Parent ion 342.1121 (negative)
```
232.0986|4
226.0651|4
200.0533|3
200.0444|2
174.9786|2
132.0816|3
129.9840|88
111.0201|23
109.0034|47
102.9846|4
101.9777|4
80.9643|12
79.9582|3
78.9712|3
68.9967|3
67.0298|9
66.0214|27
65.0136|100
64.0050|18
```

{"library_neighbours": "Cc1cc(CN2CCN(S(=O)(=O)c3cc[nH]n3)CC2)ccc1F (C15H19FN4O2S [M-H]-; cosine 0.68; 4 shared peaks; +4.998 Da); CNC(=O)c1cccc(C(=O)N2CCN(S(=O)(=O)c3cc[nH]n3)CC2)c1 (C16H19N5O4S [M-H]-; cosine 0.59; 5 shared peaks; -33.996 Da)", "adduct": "[M-H]-", "neutral_mass": "343.1202", "formula": "C14H21N3O5S", "precursor_ion": "C14H20N3O5S-", "fragments": "129.9840 C3H2N2O2S-, 111.0201 C4H3N2O2-, 109.0034 C4HN2O2-, 67.0298 C3H3N2-, 65.0136 C3HN2-", "smiles": "CC1(C)CN(S(=O)(=O)c2[nH]ncc2C(=O)O)CC2(CCCC2)O1", "instrument": "Bruker timsTOF Pro 2", "collision_energy": "60 eV", "ccs": "189.2"}
